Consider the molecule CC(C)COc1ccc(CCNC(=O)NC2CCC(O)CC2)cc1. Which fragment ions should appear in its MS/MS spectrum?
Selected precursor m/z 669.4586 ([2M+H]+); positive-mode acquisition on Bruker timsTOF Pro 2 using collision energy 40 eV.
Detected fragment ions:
```
	121.0651	7
	177.1281	92
	194.1547	58
	335.2337	100
```
Ion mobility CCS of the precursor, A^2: 275.7
